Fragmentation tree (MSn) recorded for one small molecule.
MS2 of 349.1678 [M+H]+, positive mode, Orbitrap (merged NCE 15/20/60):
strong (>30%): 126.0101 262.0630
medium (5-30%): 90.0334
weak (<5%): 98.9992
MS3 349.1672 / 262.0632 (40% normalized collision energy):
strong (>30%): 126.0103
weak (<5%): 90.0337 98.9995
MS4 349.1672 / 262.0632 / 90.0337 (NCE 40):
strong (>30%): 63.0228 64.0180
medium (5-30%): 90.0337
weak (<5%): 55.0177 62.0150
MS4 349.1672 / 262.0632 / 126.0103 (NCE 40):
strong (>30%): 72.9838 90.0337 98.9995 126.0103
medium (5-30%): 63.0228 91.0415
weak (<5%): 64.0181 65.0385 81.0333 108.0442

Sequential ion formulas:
C19H26ClN2O2+, minus C5H13N gives C14H13ClNO2+, minus C8H9ClO2 gives C6H4N+
C19H26ClN2O2+, minus C5H13N gives C14H13ClNO2+, minus C8H8O2 gives C6H5ClN+
Formula: C19H25ClN2O2
Smiles: CCCCCNCc1ccc(OCc2ccc(Cl)nc2)c(OC)c1
Name: N-{4-[(6-chloro-3-pyridinyl)methoxy]-3-methoxybenzyl}-N-pentylamine
